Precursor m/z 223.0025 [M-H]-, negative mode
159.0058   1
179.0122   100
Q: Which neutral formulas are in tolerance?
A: C8H4F4O3 (+0.5 ppm), C6HFN6O3 (+1.6 ppm), C6H9FN2O2S2 (+3.7 ppm), C11H6F2OS (-4.3 ppm), C7H9ClO6 (+4.5 ppm); 10 CHNOPSFCl formulas within 5 ppm
Q: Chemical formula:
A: C8H4F4O3
Q: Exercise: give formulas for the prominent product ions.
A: 179.0122 C7H3F4O-
Q: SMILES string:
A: O=C(O)c1c(F)cc(OC(F)F)cc1F
Q: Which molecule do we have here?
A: 4-(difluoromethoxy)-2,6-difluorobenzoic acid
Q: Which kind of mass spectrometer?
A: Orbitrap ID-X
Q: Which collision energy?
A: NCE 15%
